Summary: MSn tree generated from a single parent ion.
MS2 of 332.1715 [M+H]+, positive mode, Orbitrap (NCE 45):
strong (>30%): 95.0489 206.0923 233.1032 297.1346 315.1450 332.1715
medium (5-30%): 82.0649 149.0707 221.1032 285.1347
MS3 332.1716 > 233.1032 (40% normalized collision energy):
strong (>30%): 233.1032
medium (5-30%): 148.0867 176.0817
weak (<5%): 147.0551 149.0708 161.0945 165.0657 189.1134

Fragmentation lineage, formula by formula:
C16H22N5O3+ -(C5H9NO)-> C11H13N4O2+
1. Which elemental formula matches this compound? C16H21N5O3
2. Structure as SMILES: Cc1cnc2c(c1N1CCC(C(N)=O)CC1)c(=O)n(C)c(=O)n2C
